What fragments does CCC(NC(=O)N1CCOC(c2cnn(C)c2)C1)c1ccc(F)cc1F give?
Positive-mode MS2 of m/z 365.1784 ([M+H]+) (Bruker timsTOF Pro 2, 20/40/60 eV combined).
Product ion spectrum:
168.1142 999
127.0363 921 C7H5F2+
211.1201 817 C9H15N4O2+
123.0812 196
125.0720 161
365.1788 128 C18H23F2N4O2+
155.0676 126 C9H9F2+
109.0769 78
95.0613 75
193.1092 66
150.1036 48
86.0610 47 C4H8NO+
83.0613 35 C4H7N2+
122.0735 26
127.0875 25 C6H11N2O+
97.0767 24 C5H9N2+
96.0689 21 C5H8N2+
107.0614 21
121.0770 21
CCS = 180.6
